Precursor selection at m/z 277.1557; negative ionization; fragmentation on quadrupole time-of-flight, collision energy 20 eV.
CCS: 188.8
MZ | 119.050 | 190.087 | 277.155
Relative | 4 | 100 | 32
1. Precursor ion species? [M-H]-
2. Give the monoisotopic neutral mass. 278.1630
3. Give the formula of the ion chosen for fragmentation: C15H21N2O3-
4. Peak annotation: 190.087 C11H12NO2-; 119.050 C8H7O-
5. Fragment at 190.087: C11H12NO2-
6. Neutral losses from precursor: C4H9NO (morpholine) to 190.087
7. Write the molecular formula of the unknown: C15H22N2O3
8. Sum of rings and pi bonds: 6
9. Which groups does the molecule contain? phenol, urea, benzene ring, morpholine
10. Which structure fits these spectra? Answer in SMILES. CC(CCc1ccc(O)cc1)NC(=O)N1CCOCC1
